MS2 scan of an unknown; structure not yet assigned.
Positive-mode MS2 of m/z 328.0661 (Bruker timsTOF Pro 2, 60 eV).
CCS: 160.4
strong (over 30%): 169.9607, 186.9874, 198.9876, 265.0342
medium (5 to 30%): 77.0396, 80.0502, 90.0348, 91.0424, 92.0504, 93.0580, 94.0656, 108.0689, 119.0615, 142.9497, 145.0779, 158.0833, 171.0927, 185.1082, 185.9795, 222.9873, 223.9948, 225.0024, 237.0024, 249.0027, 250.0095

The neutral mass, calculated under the [M+H]+ assumption, is 328.0661 - 1.0073 = 327.0588 Da.
Allowing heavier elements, C13H18BrN3O2 fits at +1.8 ppm (RDBE 6).
Annotated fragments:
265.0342 C12H14BrN2+, loss of CH5NO2
249.0027 C11H10BrN2+, loss of C2H9NO2
225.0024 C9H10BrN2+, loss of C4H9NO2
198.9876 C7H8BrN2+, loss of C6H11NO2
186.9874 C6H8BrN2+, loss of C7H11NO2
185.1082 C12H13N2+, loss of CH6BrNO2
169.9607 C6H5BrN+, loss of C7H14N2O2
119.0615 C7H7N2+, loss of C6H12BrNO2
77.0396 C6H5+, loss of C7H14BrN3O2
All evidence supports C13H18BrN3O2 with the connectivity Cc1ccnc(N2CCCC(O)(CC(N)=O)C2)c1Br.
